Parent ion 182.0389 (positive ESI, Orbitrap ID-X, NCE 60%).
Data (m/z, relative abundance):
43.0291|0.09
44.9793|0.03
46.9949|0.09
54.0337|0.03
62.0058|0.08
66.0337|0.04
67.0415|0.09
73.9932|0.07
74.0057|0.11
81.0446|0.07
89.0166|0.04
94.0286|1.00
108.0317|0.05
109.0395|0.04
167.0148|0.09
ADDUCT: [M+H]+
NEUTRAL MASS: 181.0310
PRECURSOR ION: C7H8N3OS+
FRAGMENTS: 167.0148 C6H5N3OS+, 46.9949 CH3S+
NEUTRAL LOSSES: CH3 (a methyl radical) to 167.0148
FORMULA: C7H7N3OS
RDBE: 6
GROUPS: thioether; furan
SMILES: CSc1n[nH]c(-c2ccco2)n1
